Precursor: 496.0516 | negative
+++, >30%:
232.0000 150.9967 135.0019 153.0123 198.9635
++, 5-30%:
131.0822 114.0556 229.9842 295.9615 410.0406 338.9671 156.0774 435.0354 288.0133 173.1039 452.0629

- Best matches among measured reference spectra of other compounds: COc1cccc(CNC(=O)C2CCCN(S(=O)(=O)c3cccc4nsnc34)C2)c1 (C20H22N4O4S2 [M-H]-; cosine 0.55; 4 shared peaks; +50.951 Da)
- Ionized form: [M-H]-
- Write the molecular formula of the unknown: C17H19N7O5S3
- Can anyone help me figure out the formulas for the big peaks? 153.0123 C6H5N2OS-; 150.9967 C6H3N2OS-; 135.0019 C6H3N2S-
- What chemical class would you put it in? Amino acids, peptides, and analogues
- Substructures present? carboxylic acid; amide; sulfonamide; guanidine; benzene ring; thiophene
- Please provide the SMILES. NC(N)=NCCCC(NC(=O)c1sccc1NS(=O)(=O)c1cccc2nsnc12)C(=O)O
- Which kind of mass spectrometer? Orbitrap ID-X
- CE: NCE 45
